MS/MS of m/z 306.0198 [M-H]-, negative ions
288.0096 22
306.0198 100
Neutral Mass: 307.0279
Candidate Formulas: C13H5N7OS (-1.8 ppm), C14H11Cl2N3O (-2.7 ppm), C10H11F2N3O2S2 (+3.3 ppm); 38 CHNOPSFCl formulas within 5 ppm
Formula: C14H11Cl2N3O
Neutral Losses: H2O (water) to 288.0096
Groups: amide, benzene ring, pyridine, aryl chloride
Smiles: CC(=NNC(=O)c1ccncc1)c1ccc(Cl)c(Cl)c1
Instrument: Orbitrap ID-X
Collision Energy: NCE 20%
